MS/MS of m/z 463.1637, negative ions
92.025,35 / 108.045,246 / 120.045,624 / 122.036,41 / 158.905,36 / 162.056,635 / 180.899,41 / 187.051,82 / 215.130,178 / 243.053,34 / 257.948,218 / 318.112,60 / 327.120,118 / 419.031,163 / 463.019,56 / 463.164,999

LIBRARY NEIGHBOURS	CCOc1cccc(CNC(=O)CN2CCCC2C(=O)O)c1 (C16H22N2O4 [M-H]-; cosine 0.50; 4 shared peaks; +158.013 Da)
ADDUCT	[M-H]-
CANDIDATE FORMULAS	C21H33FO6S2 (+1.5 ppm), C24H25ClN6O2 (-3.8 ppm), C18H31F3O8S (+3.9 ppm), C20H36Cl2F2O3S (-4.4 ppm); 136 CHNOPSFCl formulas within 5 ppm
FORMULA	C24H25ClN6O2
FRAGMENTS	318.112 C15H17ClN5O-; 162.056 C9H8NO2-; 120.045 C7H6NO-; 108.045 C6H6NO-; 92.025 C4H2N3-
CLASS	Diazinanes / Piperazines
SMILES	C=CC(=O)Nc1cccc(Oc2nc(Nc3ccc(N4CCN(C)CC4)cc3)ncc2Cl)c1
INSTRUMENT	Orbitrap ID-X
COLLISION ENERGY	merged NCE 20/45/60
